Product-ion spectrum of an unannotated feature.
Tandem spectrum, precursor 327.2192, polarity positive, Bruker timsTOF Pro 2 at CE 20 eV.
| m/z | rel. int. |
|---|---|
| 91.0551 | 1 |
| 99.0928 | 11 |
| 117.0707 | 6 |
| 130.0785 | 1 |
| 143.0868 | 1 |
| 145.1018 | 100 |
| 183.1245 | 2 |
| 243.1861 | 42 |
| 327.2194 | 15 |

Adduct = [M+H]+
Formula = C19H26N4O
Smiles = Cc1noc(C2CN(CC3(C)CC3c3ccccc3)CCN2C)n1
